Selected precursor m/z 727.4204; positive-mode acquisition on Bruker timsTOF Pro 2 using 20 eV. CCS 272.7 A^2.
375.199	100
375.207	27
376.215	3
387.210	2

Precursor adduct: [2M+Na]+. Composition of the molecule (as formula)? C22H28N2O2. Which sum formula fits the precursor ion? C44H56N4NaO4+.
